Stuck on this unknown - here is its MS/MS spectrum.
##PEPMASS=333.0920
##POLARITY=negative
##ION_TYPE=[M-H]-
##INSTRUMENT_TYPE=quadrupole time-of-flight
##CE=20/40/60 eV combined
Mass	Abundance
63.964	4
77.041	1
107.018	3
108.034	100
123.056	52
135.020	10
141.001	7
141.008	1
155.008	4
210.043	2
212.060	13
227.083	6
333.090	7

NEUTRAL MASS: 334.0987
FRAGMENTS: 212.060 C12H8N2O2-, 141.001 C6H5O2S-, 135.020 C6H3N2O2-, 123.056 C6H7N2O-, 108.034 C5H4N2O-
FORMULA: C16H18N2O4S
GROUPS: amide; methoxy; benzene ring; pyridine
SMILES: COc1ccc(NC(=O)c2ccccc2S(=O)(=O)C(C)C)cn1
